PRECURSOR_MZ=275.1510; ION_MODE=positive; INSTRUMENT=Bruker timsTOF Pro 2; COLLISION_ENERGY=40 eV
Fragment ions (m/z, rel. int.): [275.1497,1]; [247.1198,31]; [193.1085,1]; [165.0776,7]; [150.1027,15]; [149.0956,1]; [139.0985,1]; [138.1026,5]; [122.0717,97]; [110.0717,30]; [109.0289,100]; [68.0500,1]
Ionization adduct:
[M+H]+
Give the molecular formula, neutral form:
C14H18N4O2
Groups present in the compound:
amide; furan
Proposed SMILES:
Cc1ccc(C(=O)NCc2nnc(C3CCC3)n2C)o1
